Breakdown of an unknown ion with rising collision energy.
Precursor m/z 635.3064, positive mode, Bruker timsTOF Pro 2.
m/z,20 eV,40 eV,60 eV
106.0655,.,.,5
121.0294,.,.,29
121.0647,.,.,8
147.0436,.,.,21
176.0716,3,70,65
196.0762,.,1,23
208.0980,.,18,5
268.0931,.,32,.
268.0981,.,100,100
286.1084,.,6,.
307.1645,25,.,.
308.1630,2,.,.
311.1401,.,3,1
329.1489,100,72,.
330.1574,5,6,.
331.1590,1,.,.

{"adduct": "[2M+Na]+", "formula": "C16H22N2O4", "smiles": "CCCCC(NC(=O)c1cc(NC(C)=O)ccc1C)C(=O)O", "name": "(2S)-2-[(5-acetamido-2-methylphenyl)formamido]hexanoic acid"}
